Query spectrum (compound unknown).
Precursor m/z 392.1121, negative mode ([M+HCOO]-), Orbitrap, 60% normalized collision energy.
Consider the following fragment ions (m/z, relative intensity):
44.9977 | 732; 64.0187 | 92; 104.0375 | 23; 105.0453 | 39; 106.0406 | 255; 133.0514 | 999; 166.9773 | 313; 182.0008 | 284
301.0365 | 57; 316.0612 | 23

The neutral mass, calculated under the [M+HCOO]- assumption, is 392.1121 - 44.9982 = 347.1139 Da.
42 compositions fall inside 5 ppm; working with C16H18ClN5O2 (-2.9 ppm; RDBE 10).
Main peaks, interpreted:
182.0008 C8H5ClNO2-, loss of C9H14N4O2
133.0514 C6H5N4-, loss of C11H14ClNO4
Interpreted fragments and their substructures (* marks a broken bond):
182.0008 *NCc1cc(Cl)c(O*)c(OC)c1
133.0514 *c1ccc2nc(C)nn2n1
What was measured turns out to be CCOc1c(Cl)cc(CNc2ccc3nc(C)nn3n2)cc1OC, i.e. C16H18ClN5O2.
